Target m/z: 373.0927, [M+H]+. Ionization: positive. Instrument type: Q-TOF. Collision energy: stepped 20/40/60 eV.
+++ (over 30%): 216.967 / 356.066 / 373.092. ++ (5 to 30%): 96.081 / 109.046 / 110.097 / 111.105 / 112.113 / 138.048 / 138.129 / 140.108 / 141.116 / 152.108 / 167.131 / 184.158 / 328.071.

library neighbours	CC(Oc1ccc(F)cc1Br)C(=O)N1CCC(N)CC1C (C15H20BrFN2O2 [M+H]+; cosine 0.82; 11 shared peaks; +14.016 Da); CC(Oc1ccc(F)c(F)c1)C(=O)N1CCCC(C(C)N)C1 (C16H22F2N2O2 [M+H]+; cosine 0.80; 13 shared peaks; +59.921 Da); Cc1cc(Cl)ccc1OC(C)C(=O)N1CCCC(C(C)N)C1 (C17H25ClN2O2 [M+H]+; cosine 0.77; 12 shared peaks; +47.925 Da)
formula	C16H22BrFN2O2
precursor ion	C16H23BrFN2O2+
fragments	356.066 C16H20BrFNO2+; 216.967 C8H7BrFO+; 112.113 C7H14N+
neutral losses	H3N (ammonia) to 356.066
rdbe	6
smiles	c1(OC(C)C(=O)N2CCCC(C(C)N)C2)ccc(F)cc1Br
